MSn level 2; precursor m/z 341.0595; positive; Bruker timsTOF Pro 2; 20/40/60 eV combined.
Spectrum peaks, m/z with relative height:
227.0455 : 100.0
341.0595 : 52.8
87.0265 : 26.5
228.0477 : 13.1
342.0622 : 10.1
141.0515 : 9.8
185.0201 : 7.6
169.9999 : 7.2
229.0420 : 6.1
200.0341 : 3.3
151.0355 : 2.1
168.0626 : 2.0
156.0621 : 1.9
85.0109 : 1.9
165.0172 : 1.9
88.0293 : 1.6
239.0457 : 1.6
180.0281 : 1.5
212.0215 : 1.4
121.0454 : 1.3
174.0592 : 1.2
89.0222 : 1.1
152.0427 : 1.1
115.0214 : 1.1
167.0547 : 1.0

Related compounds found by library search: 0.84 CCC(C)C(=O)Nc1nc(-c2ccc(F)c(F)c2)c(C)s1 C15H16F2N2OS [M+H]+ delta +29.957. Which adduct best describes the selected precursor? [M+H]+. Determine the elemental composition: C15H14F2N2OS2. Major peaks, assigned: 229.0420 C12H9N2OS+; 227.0455 C10H9F2N2S+; 185.0201 C7H9N2S2+; 87.0265 C4H7S+. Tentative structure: Cc1cc(-c2csc(NC(=O)C3CCSC3)n2)c(F)cc1F.
